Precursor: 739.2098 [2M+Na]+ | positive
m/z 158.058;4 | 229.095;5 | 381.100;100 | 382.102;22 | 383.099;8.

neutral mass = 358.1100
formula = C17H18N4O3S
precursor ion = C34H36N8NaO6S2+
fragments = 158.058 C8H9NNaO+
rdbe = 11
smiles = Cc1cc(C)c(CNC(=O)CCn2cnc3sccc3c2=O)c(=O)[nH]1
instrument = Bruker timsTOF Pro 2
collision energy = 20/40/60 eV combined
ccs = 236.6
